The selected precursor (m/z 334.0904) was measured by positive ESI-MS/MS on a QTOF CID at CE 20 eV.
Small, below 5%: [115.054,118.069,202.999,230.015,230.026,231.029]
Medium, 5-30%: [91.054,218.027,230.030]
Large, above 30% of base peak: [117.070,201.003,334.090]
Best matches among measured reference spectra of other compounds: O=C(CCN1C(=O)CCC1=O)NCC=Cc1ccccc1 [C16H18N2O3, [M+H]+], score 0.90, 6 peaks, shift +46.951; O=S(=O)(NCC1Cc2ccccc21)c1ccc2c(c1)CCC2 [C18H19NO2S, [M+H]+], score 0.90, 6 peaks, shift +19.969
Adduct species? [M+H]+
Formula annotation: C17H16FNO3S
Which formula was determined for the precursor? C17H17FNO3S+
Which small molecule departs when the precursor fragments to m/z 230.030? C8H8
Do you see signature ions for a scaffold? 91.054 = benzyl/tropylium
SMILES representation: CS(=O)(=O)c1ccc(F)c(C(=O)NCC2Cc3ccccc32)c1
What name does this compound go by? N-({bicyclo[4.2.0]octa-1,3,5-trien-7-yl}methyl)-2-fluoro-5-methanesulfonylbenzamide
